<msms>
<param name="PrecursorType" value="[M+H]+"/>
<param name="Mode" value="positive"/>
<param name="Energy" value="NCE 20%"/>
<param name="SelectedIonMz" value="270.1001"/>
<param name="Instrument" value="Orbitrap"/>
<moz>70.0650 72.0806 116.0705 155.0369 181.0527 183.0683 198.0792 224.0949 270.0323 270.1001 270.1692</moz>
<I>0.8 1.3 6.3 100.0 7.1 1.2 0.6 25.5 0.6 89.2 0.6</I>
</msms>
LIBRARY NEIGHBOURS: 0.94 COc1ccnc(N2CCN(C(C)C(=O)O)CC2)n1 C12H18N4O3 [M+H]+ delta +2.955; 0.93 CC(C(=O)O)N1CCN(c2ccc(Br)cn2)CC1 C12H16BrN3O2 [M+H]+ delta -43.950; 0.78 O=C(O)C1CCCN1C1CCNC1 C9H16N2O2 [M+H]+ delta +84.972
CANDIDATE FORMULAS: C12H16ClN3O2 (-1.0 ppm), C10H12FN5O3 (+1.5 ppm), C7H17Cl2N7 (+2.1 ppm), C10H20FNO2S2 (+3.2 ppm); 9 CHNOPSFCl formulas within 5 ppm
FORMULA: C12H16ClN3O2
FRAGMENTS: 224.0949 C11H15ClN3+; 181.0527 C9H10ClN2+; 155.0369 C7H8ClN2+; 116.0705 C5H10NO2+
NEUTRAL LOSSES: CH2O2 (formic acid (or H2O + CO)) to 224.0949
SMILES: CC(C(=O)O)N1CCN(c2ccc(Cl)cn2)CC1
